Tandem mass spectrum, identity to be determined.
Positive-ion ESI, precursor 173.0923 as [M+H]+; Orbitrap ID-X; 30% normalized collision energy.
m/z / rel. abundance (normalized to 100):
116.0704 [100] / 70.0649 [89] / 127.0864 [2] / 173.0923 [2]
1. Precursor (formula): C7H13N2O3+
2. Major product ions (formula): 116.0704 C5H10NO2+; 70.0649 C4H8N+
3. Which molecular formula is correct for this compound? C7H12N2O3
4. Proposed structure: NCC(=O)N1CCCC1C(=O)O
5. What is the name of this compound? Glycyl-L-proline
